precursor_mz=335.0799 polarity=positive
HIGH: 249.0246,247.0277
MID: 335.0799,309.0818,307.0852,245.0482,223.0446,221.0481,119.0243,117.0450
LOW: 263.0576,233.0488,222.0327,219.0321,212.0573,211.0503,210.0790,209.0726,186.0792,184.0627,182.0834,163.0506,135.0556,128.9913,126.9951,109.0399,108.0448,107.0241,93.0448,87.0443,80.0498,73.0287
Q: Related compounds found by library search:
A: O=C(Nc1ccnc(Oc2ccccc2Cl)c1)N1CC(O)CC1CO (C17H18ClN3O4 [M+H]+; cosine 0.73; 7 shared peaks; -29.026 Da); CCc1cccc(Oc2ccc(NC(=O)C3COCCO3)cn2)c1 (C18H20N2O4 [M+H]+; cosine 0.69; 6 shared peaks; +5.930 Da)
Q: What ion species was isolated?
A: [M+H]+
Q: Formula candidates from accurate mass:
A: C15H15FN4S2 (+1.2 ppm), C16H15ClN2O4 (+1.8 ppm), C14H20ClO5P (-3.2 ppm), C8H19ClN4O6S (+3.7 ppm), C10H24ClN2O2PS2 (+6.3 ppm); 99 CHNOPSFCl formulas within 10 ppm
Q: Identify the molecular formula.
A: C16H15ClN2O4
Q: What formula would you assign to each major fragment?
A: 307.0852 C15H16ClN2O3+, 247.0277 C12H8ClN2O2+, 245.0482 C13H10ClN2O+, 221.0481 C11H10ClN2O+, 117.0450 C7H5N2+
Q: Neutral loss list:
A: CO (carbon monoxide) to 307.0852
Q: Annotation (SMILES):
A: C(=O)(Nc1ccc(Oc2ccc(Cl)cc2)nc1)C1COCCO1
Q: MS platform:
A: Bruker timsTOF Pro 2
Q: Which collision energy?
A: 40 eV
Q: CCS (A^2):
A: 184.4
